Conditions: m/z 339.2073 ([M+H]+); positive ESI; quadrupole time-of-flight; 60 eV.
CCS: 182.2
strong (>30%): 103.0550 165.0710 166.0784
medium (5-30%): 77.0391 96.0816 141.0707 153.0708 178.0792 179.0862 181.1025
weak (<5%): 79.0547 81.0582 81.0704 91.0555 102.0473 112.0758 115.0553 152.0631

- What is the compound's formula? C21H26N2O2
- Translate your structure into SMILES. NC(=O)CC1(O)CCCN(CC(c2ccccc2)c2ccccc2)C1
